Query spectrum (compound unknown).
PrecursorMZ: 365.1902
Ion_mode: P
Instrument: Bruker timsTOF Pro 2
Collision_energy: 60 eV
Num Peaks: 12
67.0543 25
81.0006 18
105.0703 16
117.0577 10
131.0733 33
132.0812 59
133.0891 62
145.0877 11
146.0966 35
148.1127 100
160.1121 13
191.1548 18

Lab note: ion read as [M+H]+, so M = 365.1902 - 1.0073 = 364.1829 Da.
Of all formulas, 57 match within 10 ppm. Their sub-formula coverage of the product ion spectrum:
C19H28N2O3S +2.4 ppm, 97%
C13H29N6O2PS +5.2 ppm, 97%
C12H25FN8O2S +6.6 ppm, 97%
Tied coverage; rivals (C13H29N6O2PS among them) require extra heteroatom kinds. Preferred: C19H28N2O3S, +2.4 ppm, RDBE 7.
Observed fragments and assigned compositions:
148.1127 C10H14N+, loss of C9H15NO3S
146.0966 C10H12N+, loss of C9H17NO3S
133.0891 C9H11N+, loss of C10H18NO3S
132.0812 C9H10N+, loss of C10H19NO3S
131.0733 C9H9N+, loss of C10H20NO3S
81.0006 CH5O2S+, loss of C18H24N2O
67.0543 C5H7+, loss of C14H22N2O3S
Possible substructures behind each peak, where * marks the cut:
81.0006 *S(C)(=O)=O
67.0543 *CC1(C*)CC1
What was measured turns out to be Cc1ccc(C)c(N2CCN(C(=O)CC3(CS(C)(=O)=O)CC3)CC2)c1, i.e. C19H28N2O3S.
